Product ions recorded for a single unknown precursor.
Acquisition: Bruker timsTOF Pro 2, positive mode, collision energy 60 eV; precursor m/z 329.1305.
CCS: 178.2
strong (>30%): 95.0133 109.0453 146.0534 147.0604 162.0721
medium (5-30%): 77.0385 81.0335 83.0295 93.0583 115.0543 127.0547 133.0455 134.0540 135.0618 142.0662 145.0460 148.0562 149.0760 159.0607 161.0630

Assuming [M+H]+, what neutral mass results? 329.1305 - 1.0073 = 328.1232 Da.
Mass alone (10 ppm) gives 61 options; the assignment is C18H17FN2O3, error +2.8 ppm, RDBE 11.
Reading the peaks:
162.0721 C10H9FN+, loss of C8H9NO3
147.0604 C10H8F+, loss of C8H10N2O3
146.0534 C10H7F+, loss of C8H11N2O3
133.0455 C9H6F+, loss of C9H12N2O3
127.0547 C10H7+, loss of C8H11FN2O3
115.0543 C9H7+, loss of C9H11FN2O3
109.0453 C7H6F+, loss of C11H12N2O3; fluorobenzyl
Structural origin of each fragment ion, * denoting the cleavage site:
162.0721 *C1CC(c2cccc(F)c2)N(*)C1
109.0453 *C(*)c1cccc(F)c1
What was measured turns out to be OC1CC(c2cccc(F)c2)N(Cc2cc(-c3ccco3)on2)C1, i.e. C18H17FN2O3.
